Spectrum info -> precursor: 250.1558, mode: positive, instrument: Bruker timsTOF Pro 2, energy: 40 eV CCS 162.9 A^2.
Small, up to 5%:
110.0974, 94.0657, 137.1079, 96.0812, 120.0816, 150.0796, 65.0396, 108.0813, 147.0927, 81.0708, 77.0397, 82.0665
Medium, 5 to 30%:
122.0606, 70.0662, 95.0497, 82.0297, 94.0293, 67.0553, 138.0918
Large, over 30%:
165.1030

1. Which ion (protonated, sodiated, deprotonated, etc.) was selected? [M+H]+
2. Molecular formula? C13H19N3O2
3. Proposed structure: C=CCNC(=O)CN1CCC(c2cnco2)CC1
